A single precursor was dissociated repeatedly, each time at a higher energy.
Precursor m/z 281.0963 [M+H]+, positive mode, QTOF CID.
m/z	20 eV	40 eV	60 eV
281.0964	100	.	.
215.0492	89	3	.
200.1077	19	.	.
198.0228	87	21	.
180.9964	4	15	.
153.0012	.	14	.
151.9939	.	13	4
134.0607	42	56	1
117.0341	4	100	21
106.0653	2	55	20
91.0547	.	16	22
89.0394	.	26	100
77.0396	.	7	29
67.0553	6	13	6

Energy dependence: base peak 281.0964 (C13H17N2O3S+) at low CE -> 89.0394 (C7H5+) at high CE.
{"formula": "C13H16N2O3S", "smiles": "Cc1ccc(S(N)(=O)=O)c(C(=O)NC2CC=CC2)c1", "name": "N-(cyclopent-3-en-1-yl)-5-methyl-2-sulfamoylbenzamide"}
